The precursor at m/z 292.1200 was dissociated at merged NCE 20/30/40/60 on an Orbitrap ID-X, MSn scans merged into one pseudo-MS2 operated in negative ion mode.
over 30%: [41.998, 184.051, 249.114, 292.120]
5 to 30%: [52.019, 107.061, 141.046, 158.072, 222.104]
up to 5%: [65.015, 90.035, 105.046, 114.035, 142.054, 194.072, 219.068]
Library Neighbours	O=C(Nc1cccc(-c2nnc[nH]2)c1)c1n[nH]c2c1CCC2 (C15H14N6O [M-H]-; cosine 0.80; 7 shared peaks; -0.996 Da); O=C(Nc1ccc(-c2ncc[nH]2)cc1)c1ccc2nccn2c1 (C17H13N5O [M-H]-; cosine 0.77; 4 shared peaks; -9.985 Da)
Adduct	[M-H]-
Formula	C16H15N5O
Smiles	O=C(Nc1cccc(-c2ccn[nH]2)c1)c1n[nH]c2c1CCC2
